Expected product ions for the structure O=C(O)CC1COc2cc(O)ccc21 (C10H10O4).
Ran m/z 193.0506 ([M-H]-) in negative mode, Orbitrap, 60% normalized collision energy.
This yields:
{"mass": [41.0027, 65.0390, 79.0547, 105.0703, 107.0496, 149.0601],
 "height": [100, 83, 21, 47, 23, 15],
 "label": ["C2HO-", "C5H5-", "C6H7-", "C8H9-", "C7H7O-", "C9H9O2-"]}
